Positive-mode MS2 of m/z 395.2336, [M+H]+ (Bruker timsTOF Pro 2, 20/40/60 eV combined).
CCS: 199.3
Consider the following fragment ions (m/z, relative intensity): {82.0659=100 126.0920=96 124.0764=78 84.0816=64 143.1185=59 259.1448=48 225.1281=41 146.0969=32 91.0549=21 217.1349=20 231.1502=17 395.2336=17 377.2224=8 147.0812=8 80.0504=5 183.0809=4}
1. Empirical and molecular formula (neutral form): C24H30N2O3
2. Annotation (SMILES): N1(C(C)=O)CCC(NC(=O)C(Oc2cccc(C(C)C)c2)c2ccccc2)CC1
